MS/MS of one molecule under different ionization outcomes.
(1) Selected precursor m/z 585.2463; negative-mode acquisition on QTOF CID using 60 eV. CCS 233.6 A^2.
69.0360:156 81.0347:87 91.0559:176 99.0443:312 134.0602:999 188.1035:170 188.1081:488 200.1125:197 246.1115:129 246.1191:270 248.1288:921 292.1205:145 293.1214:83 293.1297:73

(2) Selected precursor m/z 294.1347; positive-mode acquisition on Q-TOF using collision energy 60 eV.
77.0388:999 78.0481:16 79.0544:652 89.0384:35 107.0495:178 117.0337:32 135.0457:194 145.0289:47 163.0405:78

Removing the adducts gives 293.1268 from 585.2463 as [2M-H]-, 293.1274 from 294.1347 as [M+H]+.
Elemental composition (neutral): C15H19NO5
Peak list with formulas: from the [M+H]+ precursor, 163.0405 C9H7O3+, 135.0457 C8H7O2+, 107.0495 C7H7O+, 79.0544 C6H7+, 77.0388 C6H5+
Structure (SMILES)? Cc1c(C(=O)O)cccc1C(=O)NCC1(CO)CCOC1
